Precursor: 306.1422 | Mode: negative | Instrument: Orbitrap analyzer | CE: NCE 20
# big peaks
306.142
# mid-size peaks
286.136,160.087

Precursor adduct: [M-H]-. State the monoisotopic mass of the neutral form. 307.1496. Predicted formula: C16H19F2N3O. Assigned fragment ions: 286.136 C16H17FN3O-; 160.087 C9H10N3-. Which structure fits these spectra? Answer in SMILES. O=C(NCCc1nc2ccccc2[nH]1)C1CCCC(F)(F)C1.
